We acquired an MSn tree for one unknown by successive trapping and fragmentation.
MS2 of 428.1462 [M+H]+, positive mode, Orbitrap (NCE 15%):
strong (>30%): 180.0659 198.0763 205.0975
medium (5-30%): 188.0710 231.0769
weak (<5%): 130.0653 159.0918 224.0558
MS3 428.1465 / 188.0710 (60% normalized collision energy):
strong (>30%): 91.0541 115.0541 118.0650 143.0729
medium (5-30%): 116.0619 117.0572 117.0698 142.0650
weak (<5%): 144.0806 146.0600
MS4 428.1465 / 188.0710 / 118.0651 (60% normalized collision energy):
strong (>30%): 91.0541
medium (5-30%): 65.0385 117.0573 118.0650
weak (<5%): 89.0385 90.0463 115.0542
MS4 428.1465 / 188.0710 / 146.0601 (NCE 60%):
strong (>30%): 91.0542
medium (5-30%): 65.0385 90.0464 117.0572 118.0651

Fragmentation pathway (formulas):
C21H22N3O7+, minus C10H12N2O5 gives C11H10NO2+, minus C3H2O2 gives C8H8N+
C21H22N3O7+, minus C10H12N2O5 gives C11H10NO2+, minus C2H2O gives C9H8NO+
Question: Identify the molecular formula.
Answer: C21H21N3O7
Question: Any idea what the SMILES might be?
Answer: COc1cc(NC(=O)NC(Cc2c[nH]c3ccccc23)C(=O)O)c(C(=O)O)cc1OC
